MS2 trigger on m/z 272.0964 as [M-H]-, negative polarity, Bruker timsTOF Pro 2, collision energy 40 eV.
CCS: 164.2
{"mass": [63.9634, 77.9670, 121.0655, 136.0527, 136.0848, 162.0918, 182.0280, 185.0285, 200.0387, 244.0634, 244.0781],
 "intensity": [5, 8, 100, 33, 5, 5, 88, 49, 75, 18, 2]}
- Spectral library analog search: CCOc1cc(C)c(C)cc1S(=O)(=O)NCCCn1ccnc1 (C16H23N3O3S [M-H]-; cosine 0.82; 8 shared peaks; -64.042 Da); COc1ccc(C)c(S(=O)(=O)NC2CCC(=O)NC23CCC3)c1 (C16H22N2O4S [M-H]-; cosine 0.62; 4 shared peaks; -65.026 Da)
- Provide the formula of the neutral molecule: C12H19NO4S
- Write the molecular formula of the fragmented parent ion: C12H18NO4S-
- double_bond_equivalents: 4
- Candidate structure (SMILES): CCOc1cc(C)c(C)cc1S(=O)(=O)NCCO
